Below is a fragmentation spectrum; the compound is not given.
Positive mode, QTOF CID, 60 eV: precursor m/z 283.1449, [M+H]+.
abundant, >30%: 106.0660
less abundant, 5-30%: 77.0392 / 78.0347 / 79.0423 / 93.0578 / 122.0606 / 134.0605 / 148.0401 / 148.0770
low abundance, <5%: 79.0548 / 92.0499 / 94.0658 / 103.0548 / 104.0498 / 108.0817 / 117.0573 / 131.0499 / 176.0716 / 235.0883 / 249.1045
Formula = C17H18N2O2
Smiles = Oc1cccc2c1N(C(=O)C(C)c1cccnc1)CCC2
